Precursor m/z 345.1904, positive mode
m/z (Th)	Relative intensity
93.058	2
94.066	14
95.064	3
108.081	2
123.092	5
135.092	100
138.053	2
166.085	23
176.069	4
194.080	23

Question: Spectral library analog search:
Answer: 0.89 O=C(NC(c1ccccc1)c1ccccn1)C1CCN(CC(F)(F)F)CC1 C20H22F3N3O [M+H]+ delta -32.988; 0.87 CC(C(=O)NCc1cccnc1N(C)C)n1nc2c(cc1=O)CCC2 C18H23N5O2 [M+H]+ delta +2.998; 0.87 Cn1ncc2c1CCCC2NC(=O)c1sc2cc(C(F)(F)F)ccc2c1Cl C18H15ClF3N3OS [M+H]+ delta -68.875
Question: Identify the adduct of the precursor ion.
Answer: [M+H]+
Question: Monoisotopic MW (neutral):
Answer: 344.1824
Question: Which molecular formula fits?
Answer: C16H23F3N4O
Question: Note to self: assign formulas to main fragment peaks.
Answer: 194.080 C8H11F3NO+, 166.085 C7H11F3N+, 135.092 C8H11N2+, 123.092 C7H11N2+, 94.066 C6H8N+
Question: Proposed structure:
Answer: Cn1nc(C2CC2)cc1CNC(=O)C1CCN(CC(F)(F)F)CC1
Question: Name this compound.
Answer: N-[(3-cyclopropyl-1-methyl-1H-pyrazol-5-yl)methyl]-1-(2,2,2-trifluoroethyl)piperidine-4-carboxamide
Question: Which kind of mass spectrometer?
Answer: Bruker timsTOF Pro 2
Question: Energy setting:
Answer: 40 eV
Question: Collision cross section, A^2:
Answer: 180.9
